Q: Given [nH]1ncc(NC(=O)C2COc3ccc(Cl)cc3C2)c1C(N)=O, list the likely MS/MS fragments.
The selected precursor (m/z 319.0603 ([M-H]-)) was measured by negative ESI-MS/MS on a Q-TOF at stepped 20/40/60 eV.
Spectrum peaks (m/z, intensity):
strong (>30%): 125.047 319.061 167.027
medium (5-30%): 276.055 181.007 193.006 153.012 301.050 82.042 151.026 137.047
weak (<5%): 108.021 165.011 107.036
